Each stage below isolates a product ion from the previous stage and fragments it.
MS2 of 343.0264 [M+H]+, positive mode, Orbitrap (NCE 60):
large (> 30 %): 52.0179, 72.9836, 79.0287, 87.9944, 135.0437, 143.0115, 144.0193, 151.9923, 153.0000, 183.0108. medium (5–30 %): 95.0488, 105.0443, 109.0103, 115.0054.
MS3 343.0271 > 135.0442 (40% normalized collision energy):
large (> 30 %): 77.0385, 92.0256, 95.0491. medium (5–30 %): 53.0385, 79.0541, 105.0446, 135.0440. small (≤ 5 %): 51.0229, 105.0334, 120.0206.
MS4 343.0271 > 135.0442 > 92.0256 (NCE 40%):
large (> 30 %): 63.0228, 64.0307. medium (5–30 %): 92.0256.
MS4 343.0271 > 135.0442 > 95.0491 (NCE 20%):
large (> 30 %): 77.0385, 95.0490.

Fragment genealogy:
C12H12ClN4O4S+ -(C4H5ClN4O2S)-> C8H7O2+ -(C2H3O)-> C6H4O+
C12H12ClN4O4S+ -(C4H5ClN4O2S)-> C8H7O2+ -(C2O)-> C6H7O+
Q: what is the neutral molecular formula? C12H11ClN4O4S. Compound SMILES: COC(=O)c1ccccc1S(=O)(=O)NNc1ccc(Cl)nn1.
